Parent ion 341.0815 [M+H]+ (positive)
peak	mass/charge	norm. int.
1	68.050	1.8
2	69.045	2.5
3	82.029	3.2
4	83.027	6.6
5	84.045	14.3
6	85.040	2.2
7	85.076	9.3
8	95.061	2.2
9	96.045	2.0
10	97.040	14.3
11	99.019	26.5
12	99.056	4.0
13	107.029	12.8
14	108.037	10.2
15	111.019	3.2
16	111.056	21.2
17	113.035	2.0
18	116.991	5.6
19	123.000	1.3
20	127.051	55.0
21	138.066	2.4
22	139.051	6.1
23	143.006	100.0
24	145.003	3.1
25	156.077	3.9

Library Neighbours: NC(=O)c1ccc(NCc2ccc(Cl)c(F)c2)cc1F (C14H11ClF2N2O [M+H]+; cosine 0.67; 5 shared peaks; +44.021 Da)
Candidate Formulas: C14H14ClFN4O3 (+1.1 ppm), C15H9F5N4 (-1.5 ppm), C15H17FN2O2S2 (+7.9 ppm), C10H18FN4O4PS (-8.3 ppm), C15H17O7P (+8.9 ppm); 113 CHNOPSFCl formulas within 10 ppm
Formula: C14H14ClFN4O3
Fragments: 143.006 C7H5ClF+, 127.051 C5H7N2O2+, 111.056 C5H7N2O+, 108.037 C7H5F+, 107.029 C7H4F+, 99.019 C3H3N2O2+, 85.076 C4H9N2+, 84.045 C4H6NO+
Groups: imide; urea; benzene ring; pyrrolidine; aryl fluoride; aryl chloride
Name: N-[(2-chloro-6-fluorophenyl)methyl]-2,4-dioxo-1,3,7-triazaspiro[4.4]nonane-7-carboxamide
Smiles: O=C1NC(=O)C2(CCN(C(=O)NCc3c(F)cccc3Cl)C2)N1
Instrument: Bruker timsTOF Pro 2
Collision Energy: 60 eV
Ccs: 175.4
